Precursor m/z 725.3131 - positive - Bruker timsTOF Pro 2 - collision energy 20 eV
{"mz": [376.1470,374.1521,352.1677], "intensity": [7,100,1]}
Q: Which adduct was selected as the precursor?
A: [2M+Na]+
Q: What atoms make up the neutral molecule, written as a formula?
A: C17H25N3O3S
